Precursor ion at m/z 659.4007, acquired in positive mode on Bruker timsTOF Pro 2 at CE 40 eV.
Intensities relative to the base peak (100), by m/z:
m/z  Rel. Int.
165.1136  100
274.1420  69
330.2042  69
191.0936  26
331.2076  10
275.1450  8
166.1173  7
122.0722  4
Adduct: [2M+H]+
Formula: C16H23N7O
Fragments: 330.2042 C16H24N7O+, 274.1420 C12H16N7O+, 191.0936 C9H11N4O+, 165.1136 C8H13N4+, 122.0722 C6H8N3+
Smiles: CC(C)(C)n1cc(NC(=O)N2CCN(c3ncccn3)CC2)cn1
